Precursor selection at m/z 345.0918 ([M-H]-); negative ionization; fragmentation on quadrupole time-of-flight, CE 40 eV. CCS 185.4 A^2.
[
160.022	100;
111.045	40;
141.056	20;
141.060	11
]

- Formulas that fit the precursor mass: C25H14O2 (-0.9 ppm), C17H18N2O4S (+1.0 ppm), C9H17ClF2N6O4 (+6.6 ppm), C16H21Cl2FN2O (-7.0 ppm), C13H11F5N6 (+7.3 ppm); 93 CHNOPSFCl formulas within 10 ppm
- Chemical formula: C17H18N2O4S
- What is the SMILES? O=C(O)CC1(NC(=O)c2cc(-c3ccccc3)ns2)CCOCC1
- Any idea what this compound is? 2-[4-(3-phenyl-1,2-thiazole-5-amido)oxan-4-yl]acetic acid
